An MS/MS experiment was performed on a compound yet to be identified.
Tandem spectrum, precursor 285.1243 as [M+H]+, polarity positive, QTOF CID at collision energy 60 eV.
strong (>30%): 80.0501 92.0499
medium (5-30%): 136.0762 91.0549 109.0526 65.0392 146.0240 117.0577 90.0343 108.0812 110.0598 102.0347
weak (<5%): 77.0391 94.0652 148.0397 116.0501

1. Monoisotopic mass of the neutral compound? 284.1161
2. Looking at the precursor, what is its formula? C16H17N2O3+
3. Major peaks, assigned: 136.0762 C8H10NO+; 109.0526 C6H7NO+; 92.0499 C6H6N+; 91.0549 C7H7+; 80.0501 C5H6N+
4. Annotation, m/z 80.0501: C5H6N+
5. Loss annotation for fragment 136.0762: C8H7NO2
6. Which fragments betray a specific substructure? 77.0391 = phenyl
7. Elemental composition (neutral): C16H16N2O3
8. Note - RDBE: 10
9. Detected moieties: methoxy, nitrile, benzene ring, pyridine
10. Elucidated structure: COc1cc(C#N)ccc1OCCn1ccc(C)cc1=O
